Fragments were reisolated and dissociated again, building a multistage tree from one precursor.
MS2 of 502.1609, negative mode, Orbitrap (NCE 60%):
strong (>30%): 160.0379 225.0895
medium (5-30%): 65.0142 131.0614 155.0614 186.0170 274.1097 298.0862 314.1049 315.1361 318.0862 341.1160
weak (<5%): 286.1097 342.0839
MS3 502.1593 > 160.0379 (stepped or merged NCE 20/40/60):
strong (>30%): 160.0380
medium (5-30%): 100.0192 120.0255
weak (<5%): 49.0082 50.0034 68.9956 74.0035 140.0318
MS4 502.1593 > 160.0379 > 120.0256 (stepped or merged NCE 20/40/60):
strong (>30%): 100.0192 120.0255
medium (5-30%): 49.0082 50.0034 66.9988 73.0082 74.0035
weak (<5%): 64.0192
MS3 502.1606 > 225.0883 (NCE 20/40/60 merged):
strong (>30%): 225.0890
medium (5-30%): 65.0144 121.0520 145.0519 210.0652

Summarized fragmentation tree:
C26H19F3N7O- -(C19H14N6O)-> C7H5F3N- -(F2H2)-> C7H3FN-
C26H19F3N7O- -(C15H10F3NO)-> C11H9N6-
PRECURSOR_TYPE:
[M-H]-
State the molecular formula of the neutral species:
C26H20F3N7O
What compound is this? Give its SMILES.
c1ncccc1-c1nc(Nc2cc(C(=O)Nc3cccc(C(F)(F)F)c3)ccc2C)c2cnn(C)c2n1
Exam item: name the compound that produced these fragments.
NVP-BHG712
